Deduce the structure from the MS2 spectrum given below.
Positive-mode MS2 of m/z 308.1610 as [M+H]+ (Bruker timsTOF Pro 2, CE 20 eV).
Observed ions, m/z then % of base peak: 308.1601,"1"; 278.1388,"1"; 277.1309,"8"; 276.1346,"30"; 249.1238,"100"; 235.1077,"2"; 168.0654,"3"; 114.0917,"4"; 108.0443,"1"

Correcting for [M+H]+, the parent compound comes out at 308.1610 - 1.0073 = 307.1537 Da.
Candidates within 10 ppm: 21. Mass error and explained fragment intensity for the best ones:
C15H21N3O4 +1.7 ppm, 100%
C13H23F2N3OS +2.4 ppm, 100%
C9H22N7O3P +5.0 ppm, 100%
Parsimony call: C15H21N3O4 (+1.7 ppm, RDBE 7) beats C9H22N7O3P, which covers the fragments equally but needs more heteroatom kinds.
The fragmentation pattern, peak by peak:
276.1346 C14H18N3O3+, loss of methanol (CH4O)
249.1238 C13H17N2O3+, loss of C2H5NO
114.0917 C6H12NO+, loss of C9H10N2O3
Bond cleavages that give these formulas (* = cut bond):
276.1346 *CC1(C(=O)NC)CCCN1C(=O)c1cc(C2CC2)no1
249.1238 *C1(COC)CCCN1C(=O)c1cc(C2CC2)no1
114.0917 *N1CCCC1(*)COC
On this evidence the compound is 1-(3-cyclopropyl-1,2-oxazole-5-carbonyl)-2-(methoxymethyl)-N-methylpyrrolidine-2-carboxamide (C15H21N3O4), SMILES CNC(=O)C1(COC)CCCN1C(=O)c1cc(C2CC2)no1.
Stereochemistry: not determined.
